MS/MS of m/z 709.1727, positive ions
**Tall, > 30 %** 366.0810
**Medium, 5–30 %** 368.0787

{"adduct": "[2M+Na]+", "formula": "C15H21NO4S2", "instrument": "Bruker timsTOF Pro 2", "collision_energy": "20 eV", "ccs": "286.8"}
